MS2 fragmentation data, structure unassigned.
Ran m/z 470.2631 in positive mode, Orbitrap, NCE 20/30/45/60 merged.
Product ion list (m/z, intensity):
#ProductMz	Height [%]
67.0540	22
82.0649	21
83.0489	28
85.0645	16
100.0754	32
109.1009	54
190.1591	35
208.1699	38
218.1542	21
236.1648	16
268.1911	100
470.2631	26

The [M+H]+ assignment implies a neutral mass of 470.2631 - 1.0073 = 469.2558 Da.
For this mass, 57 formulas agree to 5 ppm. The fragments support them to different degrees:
C19H32FN9O4 -0.7 ppm, 100%
C24H34F3N3O3 +1.3 ppm, 100%
C22H31N9O3 +1.8 ppm, 100%
The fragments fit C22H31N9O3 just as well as C24H34F3N3O3, but the true formula is C24H34F3N3O3 (+1.3 ppm, RDBE 8).
The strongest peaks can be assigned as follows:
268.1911 C15H26NO3+, loss of C9H9F3N2
208.1699 C13H22NO+, loss of C11H13F3N2O2
190.1591 C13H20N+, loss of C11H15F3N2O3
109.1009 C8H13+, loss of C16H22F3N3O3
100.0754 C5H10NO+, loss of C19H25F3N2O2
83.0489 C5H7O+, loss of C19H28F3N3O2
67.0540 C5H7+, loss of C19H28F3N3O3
Matched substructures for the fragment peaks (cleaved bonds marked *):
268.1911 *C(=O)C1(C(C)C)CCC(NC2CCOCC2OC)C1
208.1699 *C1COCCC1NC1CCC(*)(C(C)C)C1
109.1009 *C1CCC(*)(C(C)C)C1
100.0754 *NC1CCOCC1*
Any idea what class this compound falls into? Amino acids, peptides, and analogues
The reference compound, COC1COCCC1NC1CCC(C(=O)N2CCc3ncc(C(F)(F)F)cc3C2)(C(C)C)C1, has the formula C24H34F3N3O3.
